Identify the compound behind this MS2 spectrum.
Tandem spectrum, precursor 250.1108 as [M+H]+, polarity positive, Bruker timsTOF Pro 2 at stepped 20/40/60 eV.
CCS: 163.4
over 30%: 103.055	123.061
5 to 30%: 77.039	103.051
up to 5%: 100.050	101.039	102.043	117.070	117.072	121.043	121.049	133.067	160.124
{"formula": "C11H12FN5O", "smiles": "CC(NC(=O)Cn1cnnn1)c1ccc(F)cc1"}
